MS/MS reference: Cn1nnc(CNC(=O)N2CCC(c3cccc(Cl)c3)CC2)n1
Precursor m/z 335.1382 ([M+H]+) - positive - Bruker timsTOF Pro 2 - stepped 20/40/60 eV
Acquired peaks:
major (above 30% of base peak): 125.0158 [C7H6Cl+] 222.0689 [C12H13ClNO+] | moderate (5-30%): 115.0547 [C9H7+] 116.0624 [C9H8+] 128.0625 [C10H8+] 129.0705 [C10H9+] 143.0861 [C11H11+] 144.0939 [C11H12+] 151.0316 [C9H8Cl+] 179.0627 [C11H12Cl+] 180.0614 196.0896 [C11H15ClN+] 335.1388 [C15H20ClN6O+] | minor (below 5%): 139.0315 [C8H8Cl+] 140.0573 [C4H6N5O+] 165.0471 [C10H10Cl+] 194.0740 [C11H13ClN+]
Ion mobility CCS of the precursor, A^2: 183.7
